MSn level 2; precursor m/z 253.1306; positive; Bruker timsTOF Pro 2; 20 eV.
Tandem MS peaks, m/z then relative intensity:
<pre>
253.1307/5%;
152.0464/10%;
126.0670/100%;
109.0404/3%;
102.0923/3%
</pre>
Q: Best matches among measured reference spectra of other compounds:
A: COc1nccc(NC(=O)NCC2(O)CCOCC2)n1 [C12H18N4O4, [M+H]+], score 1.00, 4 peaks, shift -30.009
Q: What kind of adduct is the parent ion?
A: [M+H]+
Q: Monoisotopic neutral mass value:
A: 252.1222
Q: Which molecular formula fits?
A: C11H16N4O3
Q: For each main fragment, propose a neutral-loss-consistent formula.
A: 152.0464 C6H6N3O2+, 126.0670 C5H8N3O+, 102.0923 C5H12NO+
Q: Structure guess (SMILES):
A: COc1nccc(NC(=O)NCC2CCCO2)n1
